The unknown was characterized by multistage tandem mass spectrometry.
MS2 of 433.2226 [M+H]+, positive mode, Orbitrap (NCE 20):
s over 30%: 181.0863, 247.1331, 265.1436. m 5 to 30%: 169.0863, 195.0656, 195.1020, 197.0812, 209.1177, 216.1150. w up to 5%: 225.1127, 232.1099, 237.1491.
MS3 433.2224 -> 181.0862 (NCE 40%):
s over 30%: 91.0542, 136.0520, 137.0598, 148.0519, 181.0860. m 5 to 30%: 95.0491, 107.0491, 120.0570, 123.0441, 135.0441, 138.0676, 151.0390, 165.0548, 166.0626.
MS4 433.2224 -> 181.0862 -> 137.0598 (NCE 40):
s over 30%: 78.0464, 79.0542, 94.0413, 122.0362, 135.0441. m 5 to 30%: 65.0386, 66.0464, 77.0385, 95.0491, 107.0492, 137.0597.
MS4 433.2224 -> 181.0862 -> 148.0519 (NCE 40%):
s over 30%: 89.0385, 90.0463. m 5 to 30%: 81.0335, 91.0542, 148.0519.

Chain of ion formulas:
C24H33O7+ -(C14H20O4)-> C10H13O3+ -(C2H4O)-> C8H9O2+
C24H33O7+ -(C14H20O4)-> C10H13O3+ -(CH5O)-> C9H8O2+
formula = C24H32O7
class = Furanoid lignans / Tetrahydrofuran lignans
smiles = c1(OC)c(OC)cc(C2OC(c3cc(OC)c(OC)c(OC)c3)C(C)C2C)cc1OC
name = (2R,3R,4R,5R)-3,4-dimethyl-2,5-bis(3,4,5-trimethoxyphenyl)oxolane
reported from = Virola surinamensis, Piper solmsianum, Beilschmiedia tsangii, among others
